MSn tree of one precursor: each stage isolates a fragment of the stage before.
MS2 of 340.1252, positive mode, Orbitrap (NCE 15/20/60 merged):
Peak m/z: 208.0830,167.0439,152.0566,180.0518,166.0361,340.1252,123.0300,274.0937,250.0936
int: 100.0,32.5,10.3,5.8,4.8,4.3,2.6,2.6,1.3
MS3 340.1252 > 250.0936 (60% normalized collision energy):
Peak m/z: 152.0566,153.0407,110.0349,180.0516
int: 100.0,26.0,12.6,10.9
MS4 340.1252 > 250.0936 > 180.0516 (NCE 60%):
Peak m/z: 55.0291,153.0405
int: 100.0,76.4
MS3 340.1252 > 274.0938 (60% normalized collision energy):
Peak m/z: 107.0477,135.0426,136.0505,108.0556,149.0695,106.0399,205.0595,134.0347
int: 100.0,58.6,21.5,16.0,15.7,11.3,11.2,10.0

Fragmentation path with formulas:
C13H18N5O6+ -(C3H6O3)-> C10H12N5O3+ -(C4H6O)-> C6H6N5O2+
C13H18N5O6+ -(CH6O3)-> C12H12N5O3+
1. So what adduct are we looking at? [M+H]+
2. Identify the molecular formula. C13H17N5O6
3. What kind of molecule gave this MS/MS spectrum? Purine nucleosides
4. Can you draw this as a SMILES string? C=CCn1c(=O)n(C2OC(CO)C(O)C2O)c2[nH]c(N)nc(=O)c21
